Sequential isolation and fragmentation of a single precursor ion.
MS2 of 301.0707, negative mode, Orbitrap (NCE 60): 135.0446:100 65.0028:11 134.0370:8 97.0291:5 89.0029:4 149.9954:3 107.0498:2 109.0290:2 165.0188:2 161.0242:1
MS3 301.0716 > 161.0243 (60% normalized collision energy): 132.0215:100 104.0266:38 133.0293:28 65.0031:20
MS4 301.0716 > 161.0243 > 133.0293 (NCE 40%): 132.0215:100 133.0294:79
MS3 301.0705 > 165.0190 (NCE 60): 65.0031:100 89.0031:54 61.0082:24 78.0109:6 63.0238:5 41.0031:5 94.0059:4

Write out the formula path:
C16H13O6- -(C7H8O3)-> C9H5O3- -(CO)-> C8H5O2-
C16H13O6- -(C8H8O2)-> C8H5O4-
- How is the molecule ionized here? [M-H]-
- Candidate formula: C16H14O6
- Which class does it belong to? Phenylpropanoids and polyketides > Flavonoids > O-methylated flavonoids
- What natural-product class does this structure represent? Shikimates and Phenylpropanoids / Flavonoids / Flavanones
- SMILES: COc1cc(O)c2c(c1)OC(c1cc(O)cc(O)c1)CC2=O
- Compound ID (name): Blumeatin
- Which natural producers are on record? Vitex agnus-castus, Dodonaea viscosa
